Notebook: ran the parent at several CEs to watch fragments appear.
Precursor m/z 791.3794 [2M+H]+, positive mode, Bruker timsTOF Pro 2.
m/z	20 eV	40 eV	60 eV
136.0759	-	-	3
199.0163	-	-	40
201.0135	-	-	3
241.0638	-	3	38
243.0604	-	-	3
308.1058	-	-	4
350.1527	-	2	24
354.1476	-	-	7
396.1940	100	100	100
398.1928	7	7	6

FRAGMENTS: 396.1940 C21H31ClNO4+, 350.1527 C19H25ClNO3+, 199.0163 C9H8ClO3+
FORMULA: C21H30ClNO4
SMILES: O(CCC)c1c(Cl)cc(C(=O)N2CCC3(CC(OCC)C3)C2)cc1OCC
